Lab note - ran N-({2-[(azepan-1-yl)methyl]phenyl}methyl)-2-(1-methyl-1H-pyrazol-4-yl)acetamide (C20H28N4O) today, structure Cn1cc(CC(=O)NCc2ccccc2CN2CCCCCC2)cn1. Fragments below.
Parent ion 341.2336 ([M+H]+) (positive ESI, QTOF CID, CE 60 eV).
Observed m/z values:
{"peaks": [[77.0388, 0.104, "C6H5+"], [91.0545, 0.230, "C7H7+"], [93.0702, 0.465, "C7H9+"], [95.0608, 0.862, "C5H7N2+"], [103.0545, 0.026, "C8H7+"], [105.0703, 0.136, "C8H9+"], [115.0546, 0.029, "C9H7+"], [118.0654, 0.086, "C8H8N+"], [120.0814, 1.000, "C8H10N+"], [129.0697, 0.030, "C10H9+"], [156.0811, 0.045, "C11H10N+"], [168.0707, 0.077], [182.0842, 0.047, "C12H10N2+"], [183.0919, 0.038, "C12H11N2+"], [195.0920, 0.047], [197.1075, 0.062, "C13H13N2+"]]}
